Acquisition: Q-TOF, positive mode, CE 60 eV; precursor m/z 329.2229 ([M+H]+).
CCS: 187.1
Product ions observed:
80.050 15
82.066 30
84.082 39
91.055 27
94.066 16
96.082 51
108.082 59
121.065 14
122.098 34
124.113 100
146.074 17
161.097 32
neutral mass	328.2151
candidate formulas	C15H31F3N2S (-1.2 ppm), C11H30FN6O2P (+1.3 ppm), C20H28N2O2 (+1.7 ppm), C10H29FN8OS (-3.9 ppm), C17H32N2O2S (-8.6 ppm); 19 CHNOPSFCl formulas within 10 ppm
formula	C20H28N2O2
fragments	124.113 C8H14N+; 122.098 C8H12N+; 108.082 C7H10N+; 96.082 C6H10N+; 84.082 C5H10N+
diagnostic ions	91.055 = benzyl/tropylium; 84.082 = tetrahydropyridinium (piperidine type)
smiles	O=C(COc1cccc2c1CCCC2)NC1CCN(C2CC2)CC1
name	N-(1-cyclopropylpiperidin-4-yl)-2-(5,6,7,8-tetrahydronaphthalen-1-yloxy)acetamide
